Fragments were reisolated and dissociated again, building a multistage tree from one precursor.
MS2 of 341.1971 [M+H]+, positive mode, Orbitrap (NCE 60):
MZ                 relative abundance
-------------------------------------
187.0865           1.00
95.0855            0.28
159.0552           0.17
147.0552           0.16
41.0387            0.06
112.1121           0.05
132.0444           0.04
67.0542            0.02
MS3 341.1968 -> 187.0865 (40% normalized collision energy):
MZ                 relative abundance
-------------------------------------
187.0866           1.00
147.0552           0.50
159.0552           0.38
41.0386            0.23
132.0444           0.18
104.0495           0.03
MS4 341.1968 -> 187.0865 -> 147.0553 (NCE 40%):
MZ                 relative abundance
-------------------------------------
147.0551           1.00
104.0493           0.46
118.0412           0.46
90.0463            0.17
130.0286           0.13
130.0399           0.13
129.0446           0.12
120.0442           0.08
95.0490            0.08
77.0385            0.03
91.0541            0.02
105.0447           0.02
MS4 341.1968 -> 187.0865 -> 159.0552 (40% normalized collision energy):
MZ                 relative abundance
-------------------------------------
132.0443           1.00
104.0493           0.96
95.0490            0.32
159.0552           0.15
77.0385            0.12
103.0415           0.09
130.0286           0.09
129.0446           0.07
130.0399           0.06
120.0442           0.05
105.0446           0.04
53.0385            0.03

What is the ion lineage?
C19H25N4O2+ -(C8H14N2O)-> C11H11N2O+ -(C3H4)-> C8H7N2O+
C19H25N4O2+ -(C8H14N2O)-> C11H11N2O+ -(C2H4)-> C9H7N2O+
{"formula": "C19H24N4O2", "smiles": "CC(Cn1ncc2ccccc2c1=O)NC(=O)NC1CC2CCC1C2"}
